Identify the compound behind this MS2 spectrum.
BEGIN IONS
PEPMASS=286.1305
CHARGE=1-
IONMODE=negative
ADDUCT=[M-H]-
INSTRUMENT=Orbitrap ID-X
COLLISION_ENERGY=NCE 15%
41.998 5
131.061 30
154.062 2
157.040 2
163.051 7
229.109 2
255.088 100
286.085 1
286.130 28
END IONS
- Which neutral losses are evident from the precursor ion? CH5N (methylamine) to 255.088
- What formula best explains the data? C14H17N5O2
- Compound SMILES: CNC(=O)NC1CN(C(=O)Cc2ccc3cn[nH]c3c2)C1
